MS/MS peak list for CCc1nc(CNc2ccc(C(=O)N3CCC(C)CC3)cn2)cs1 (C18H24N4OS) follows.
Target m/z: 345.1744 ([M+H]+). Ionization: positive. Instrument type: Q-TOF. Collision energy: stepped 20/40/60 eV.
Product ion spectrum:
{70.9951, 32} {121.0400, 6} {126.0377, 94} {126.0917, 5} {155.0858, 5} {225.1430, 2} {246.0696, 7} {345.1748, 100}
CCS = 189.6
